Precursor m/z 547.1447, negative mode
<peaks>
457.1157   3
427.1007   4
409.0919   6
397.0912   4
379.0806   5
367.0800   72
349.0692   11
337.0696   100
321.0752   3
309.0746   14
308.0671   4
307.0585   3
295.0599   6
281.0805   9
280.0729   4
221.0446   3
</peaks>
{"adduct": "[M-H]-", "formula": "C26H28O13", "precursor_ion": "C26H27O13-", "fragments": "367.0800 C20H15O7-, 349.0692 C20H13O6-, 337.0696 C19H13O6-, 309.0746 C18H13O5-, 281.0805 C17H13O4-", "class": "Flavonoids / Flavonoid glycosides", "np_class": "Shikimates and Phenylpropanoids > Flavonoids", "groups": "phenol, alcohol, benzene ring", "smiles": "O=c1cc(-c2ccccc2)oc2c(C3OCC(O)C(O)C3O)c(O)c(C3OC(CO)C(O)C(O)C3O)c(O)c12", "name": "Chrysin 6-C-glucoside 8-C-arabinoside", "main_genus": "Scutellaria", "instrument": "Orbitrap ID-X", "collision_energy": "45% (normalized)"}
